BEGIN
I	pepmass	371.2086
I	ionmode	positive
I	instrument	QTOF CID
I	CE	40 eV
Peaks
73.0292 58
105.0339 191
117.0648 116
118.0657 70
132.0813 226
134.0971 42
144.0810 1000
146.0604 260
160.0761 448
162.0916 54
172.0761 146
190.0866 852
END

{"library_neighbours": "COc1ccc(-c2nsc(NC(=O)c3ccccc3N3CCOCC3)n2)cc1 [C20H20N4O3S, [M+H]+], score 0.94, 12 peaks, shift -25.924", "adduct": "[M+H]+", "formula": "C20H26N4O3", "fragments": "190.0866 C11H12NO2+, 172.0761 C11H10NO+, 160.0761 C10H10NO+, 146.0604 C9H8NO+, 144.0810 C10H10N+, 132.0813 C9H10N+, 118.0657 C8H8N+, 105.0339 C7H5O+", "groups": "amide; alcohol; aniline nitrogen; benzene ring; morpholine; pyrazole", "name": "rac-N-[(1R,2R)-2-hydroxy-4-[(1H-pyrazol-1-yl)methyl]cyclopentyl]-2-(morpholin-4-yl)benzamide", "smiles": "O=C(NC1CC(Cn2cccn2)CC1O)c1ccccc1N1CCOCC1"}
